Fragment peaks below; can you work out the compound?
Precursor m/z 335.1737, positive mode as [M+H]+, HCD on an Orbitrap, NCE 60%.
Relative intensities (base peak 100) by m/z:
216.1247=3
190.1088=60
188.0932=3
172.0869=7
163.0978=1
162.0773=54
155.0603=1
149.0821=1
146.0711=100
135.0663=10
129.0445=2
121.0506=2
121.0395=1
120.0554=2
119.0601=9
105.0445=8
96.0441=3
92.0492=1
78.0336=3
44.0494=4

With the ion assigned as [M+H]+, the free molecule has mass 335.1737 - 1.0073 = 334.1664.
Tolerance 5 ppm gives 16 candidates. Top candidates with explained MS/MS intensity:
C14H19FN8O -0.5 ppm, 100%
C16H23ClN6 -2.5 ppm, 99%
C17H18N8 +2.9 ppm, 99%
C11H20F2N8O2 -3.9 ppm, 17%
Coverage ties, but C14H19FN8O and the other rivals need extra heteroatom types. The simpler C17H18N8 is right (+2.9 ppm; RDBE 13).
What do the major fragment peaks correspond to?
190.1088 C9H12N5+, loss of C8H7N3
172.0869 C10H10N3+, loss of C7H9N5
162.0773 C7H8N5+, loss of C10H11N3
146.0711 C8H8N3+, loss of C9H11N5
135.0663 C6H7N4+, loss of C11H12N4
119.0601 C7H7N2+, loss of C10H12N6
105.0445 C6H5N2+, loss of C11H14N6
44.0494 C2H6N+, loss of C15H13N7
Fragment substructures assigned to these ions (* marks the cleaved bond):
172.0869 *CCN(CC*)c1ncccc1C#N
162.0773 *N(*)c1ncnc2c1ncn2CC
135.0663 *Cn1cnc2c(*)ncnc21
105.0445 *c1ncccc1C#N
This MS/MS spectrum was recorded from CCn1cnc2c(N3CCN(c4ncccc4C#N)CC3)ncnc21, which has the formula C17H18N8.
